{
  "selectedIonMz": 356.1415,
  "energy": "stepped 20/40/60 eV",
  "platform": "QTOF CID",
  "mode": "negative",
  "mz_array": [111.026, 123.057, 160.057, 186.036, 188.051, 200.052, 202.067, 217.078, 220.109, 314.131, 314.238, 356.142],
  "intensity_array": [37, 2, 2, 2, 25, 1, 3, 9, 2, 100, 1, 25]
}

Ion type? [M-H]-
Suggest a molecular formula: C19H20FN3O3
Canonical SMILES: CC(=O)N1CCCC1C(=O)NCc1ccnc(Oc2ccc(F)cc2)c1
